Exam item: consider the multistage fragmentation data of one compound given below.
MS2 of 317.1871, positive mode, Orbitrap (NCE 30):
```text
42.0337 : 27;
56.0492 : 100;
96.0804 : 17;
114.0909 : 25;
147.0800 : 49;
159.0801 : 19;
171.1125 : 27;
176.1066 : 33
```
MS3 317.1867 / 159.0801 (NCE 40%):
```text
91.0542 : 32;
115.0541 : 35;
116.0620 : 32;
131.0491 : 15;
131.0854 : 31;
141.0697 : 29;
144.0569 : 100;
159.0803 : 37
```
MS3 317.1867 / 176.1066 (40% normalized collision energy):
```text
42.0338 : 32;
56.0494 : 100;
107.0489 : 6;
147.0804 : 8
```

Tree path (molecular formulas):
C18H25N2O3+, minus C7H14N2O2 gives C11H11O+
C18H25N2O3+, minus C7H11NO2 gives C11H14NO+
{"adduct": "[M+H]+", "formula": "C18H24N2O3", "smiles": "O=C(NC1CCC(O)CC1)N1CC=C(c2ccc(O)cc2)CC1"}
